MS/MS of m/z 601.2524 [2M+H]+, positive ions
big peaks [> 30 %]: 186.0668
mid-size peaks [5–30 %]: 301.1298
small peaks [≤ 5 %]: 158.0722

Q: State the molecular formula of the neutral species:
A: C15H16N4O3
Q: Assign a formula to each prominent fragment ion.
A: 301.1298 C15H17N4O3+, 186.0668 C10H8N3O+
Q: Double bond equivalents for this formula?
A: 10
Q: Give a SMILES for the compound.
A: c1(-c2ccc(C(=O)N3CCC(C(=O)O)C3)cc2)nnc(C)[nH]1
Q: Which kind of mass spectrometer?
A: Bruker timsTOF Pro 2
Q: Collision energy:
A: 60 eV
Q: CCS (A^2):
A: 229.5
